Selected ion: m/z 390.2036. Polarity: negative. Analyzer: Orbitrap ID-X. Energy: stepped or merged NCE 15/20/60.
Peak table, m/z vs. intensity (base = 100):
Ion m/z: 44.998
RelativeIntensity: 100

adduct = [M+HCOO]-
formula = C19H27N3O3
precursor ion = C20H28N3O5-
groups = amide, urea, benzene ring, pyrrolidine
smiles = CNC(=O)c1ccc(CNC(=O)N2CCC(C3CCOCC3)C2)cc1
